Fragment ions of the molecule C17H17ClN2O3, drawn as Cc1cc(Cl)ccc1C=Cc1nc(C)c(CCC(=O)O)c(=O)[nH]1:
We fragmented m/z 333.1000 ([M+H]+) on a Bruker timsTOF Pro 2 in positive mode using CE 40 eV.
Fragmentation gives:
mass/charge = 69.0348; 82.0663; 96.0451; 110.0608; 178.0430; 273.0799; 287.0954; 315.0904
RelativeIntensity = 6; 5; 72; 26; 13; 39; 100; 21
CCS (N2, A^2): 184.8
